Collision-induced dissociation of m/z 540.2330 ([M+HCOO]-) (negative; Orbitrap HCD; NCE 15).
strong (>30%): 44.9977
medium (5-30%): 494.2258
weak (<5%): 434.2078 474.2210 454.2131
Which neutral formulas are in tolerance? C20H38N3O9P (+0.5 ppm), C25H32F3N3O4 (+0.6 ppm), C18H39ClFN3O9 (-2.2 ppm), C18H35FN7O6P (-4.5 ppm); 105 CHNOPSFCl formulas within 5 ppm. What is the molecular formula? C25H32F3N3O4. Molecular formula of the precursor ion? C26H33F3N3O6-. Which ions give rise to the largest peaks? 494.2258 C25H31F3N3O4-; 474.2210 C25H30F2N3O4-; 434.2078 C25H28N3O4-. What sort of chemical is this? Indoles and derivatives / Indolecarboxylic acids and derivatives. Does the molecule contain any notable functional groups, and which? amide, alcohol, secondary amine, aniline nitrogen, benzene ring, trifluoromethyl. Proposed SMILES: CC(Cc1cc2c(c(C(N)=O)c1)N(CCCO)CC2)NCCOc1ccccc1OCC(F)(F)F. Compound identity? Silodosin.
